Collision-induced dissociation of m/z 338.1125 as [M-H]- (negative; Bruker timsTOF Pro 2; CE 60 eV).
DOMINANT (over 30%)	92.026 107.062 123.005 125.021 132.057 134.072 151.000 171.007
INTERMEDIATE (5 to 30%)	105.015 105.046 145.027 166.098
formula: C16H16F3N3O2
smiles: COC1CC(c2ncc[nH]2)N(C(=O)Cc2cc(F)c(F)cc2F)C1
